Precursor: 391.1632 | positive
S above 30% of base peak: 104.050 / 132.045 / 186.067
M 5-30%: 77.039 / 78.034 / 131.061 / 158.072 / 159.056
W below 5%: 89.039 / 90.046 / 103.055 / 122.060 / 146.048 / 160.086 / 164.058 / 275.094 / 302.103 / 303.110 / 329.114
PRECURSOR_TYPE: [M+H]+. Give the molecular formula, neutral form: C19H18N8O2. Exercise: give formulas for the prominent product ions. 186.067 C10H8N3O+; 132.045 C8H6NO+; 104.050 C7H6N+. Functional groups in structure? amide; methoxy; benzene ring. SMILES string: COc1ccc(NC(=O)c2ccc(-n3cncn3)cc2C)cc1-n1nnnc1C. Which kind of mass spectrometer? Bruker timsTOF Pro 2. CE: 60 eV. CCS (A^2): 191.1.
